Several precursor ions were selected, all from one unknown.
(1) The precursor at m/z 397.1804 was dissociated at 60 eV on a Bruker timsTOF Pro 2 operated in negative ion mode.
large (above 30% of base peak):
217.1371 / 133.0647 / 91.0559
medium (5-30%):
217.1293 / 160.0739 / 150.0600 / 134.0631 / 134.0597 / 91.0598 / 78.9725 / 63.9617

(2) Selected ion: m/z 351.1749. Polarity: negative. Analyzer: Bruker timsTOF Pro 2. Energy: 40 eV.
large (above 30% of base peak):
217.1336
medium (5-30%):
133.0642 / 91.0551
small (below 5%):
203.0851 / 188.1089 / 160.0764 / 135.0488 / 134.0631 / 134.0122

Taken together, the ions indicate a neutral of 352.1822 from 397.1804 as [M+HCOO]-; 352.1822 from 351.1749 as [M-H]-.
Q: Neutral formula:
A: C18H28N2O3S
Q: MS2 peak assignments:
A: from the [M+HCOO]- precursor, 217.1371 C10H21N2OS-, 133.0647 C9H9O-, 91.0559 C7H7-, 78.9725 HNO2S-, 63.9617 O2S-
Q: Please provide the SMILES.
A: Cc1ccccc1C(=O)NC1CCN(S(=O)(=O)CC(C)(C)C)CC1
